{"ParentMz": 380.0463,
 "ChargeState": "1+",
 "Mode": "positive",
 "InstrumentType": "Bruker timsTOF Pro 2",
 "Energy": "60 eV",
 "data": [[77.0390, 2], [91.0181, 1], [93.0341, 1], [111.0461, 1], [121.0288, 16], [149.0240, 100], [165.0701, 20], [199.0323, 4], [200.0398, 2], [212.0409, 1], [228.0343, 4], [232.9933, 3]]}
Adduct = [M+H]+
Fragments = 149.0240 C8H5O3+; 121.0288 C7H5O2+
Diagnostic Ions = 77.0390 = phenyl
Formula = C18H15Cl2NO4
Smiles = O=C(c1cccc2c1OCO2)N1CCOC(c2ccc(Cl)c(Cl)c2)C1
Name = 4-(1,3-dioxaindane-4-carbonyl)-2-(3,4-dichlorophenyl)morpholine
